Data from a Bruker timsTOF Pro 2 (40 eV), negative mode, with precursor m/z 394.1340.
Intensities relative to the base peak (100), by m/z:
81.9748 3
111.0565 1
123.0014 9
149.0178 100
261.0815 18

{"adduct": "[M-H]-", "formula": "C20H21N5O2S", "precursor_ion": "C20H20N5O2S-", "fragments": "261.0815 C12H13N4OS-; 149.0178 C7H5N2S-", "groups": "amide; urea; benzene ring; pyridine; piperazine", "smiles": "Cc1cccc(NC(=O)N2CCN(C(=O)c3cnc4snc(C)c4c3)CC2)c1"}
